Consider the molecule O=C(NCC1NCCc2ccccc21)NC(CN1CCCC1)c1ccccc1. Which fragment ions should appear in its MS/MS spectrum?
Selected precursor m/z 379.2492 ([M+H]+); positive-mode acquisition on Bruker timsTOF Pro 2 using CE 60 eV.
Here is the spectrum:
77.039:3%
91.055:13%
103.055:5%
105.070:35%
115.055:4%
117.058:6%
117.070:6%
120.081:10%
127.054:3%
128.050:4%
128.062:7%
129.070:19%
130.067:10%
131.073:5%
132.081:14%
144.082:4%
146.097:13%
170.097:5%
172.113:11%
174.128:100%
CCS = 193.7
